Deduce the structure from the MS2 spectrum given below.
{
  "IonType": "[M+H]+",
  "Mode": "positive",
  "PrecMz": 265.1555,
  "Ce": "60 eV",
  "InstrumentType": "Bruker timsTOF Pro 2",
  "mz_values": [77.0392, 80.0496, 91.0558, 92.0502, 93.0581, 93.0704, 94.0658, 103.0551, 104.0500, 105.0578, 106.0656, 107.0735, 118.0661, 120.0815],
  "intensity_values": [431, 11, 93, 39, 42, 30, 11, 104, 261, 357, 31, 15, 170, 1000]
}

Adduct [M+H]+ -> M = 265.1555 - 1.0073 = 264.1482 Da
Entry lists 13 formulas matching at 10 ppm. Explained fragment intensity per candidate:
C14H20N2O3 +3.1 ppm, 96%
C12H17FN6 -6.2 ppm, 96%
C7H17FN8O2 +9.0 ppm, 71%
The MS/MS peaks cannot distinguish C14H20N2O3 from C12H17FN6. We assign C14H20N2O3 (+3.1 ppm error, RDBE 6).
Breaking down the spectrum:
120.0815 C8H10N+, loss of C6H11NO3
118.0661 C8H8N+, loss of C6H13NO3
105.0578 C7H7N+, loss of C7H14NO3
104.0500 C7H6N+, loss of C7H15NO3
77.0392 C6H5+, loss of C8H16N2O3; phenyl
Annotation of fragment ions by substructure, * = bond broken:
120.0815 *CN(C)c1ccccc1
118.0661 *CN(C)c1ccccc1
105.0578 *N(C)c1ccccc1
104.0500 *N(C)c1ccccc1
All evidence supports C14H20N2O3 with the connectivity CN(CC(=O)N1CC(O)CC1CO)c1ccccc1.
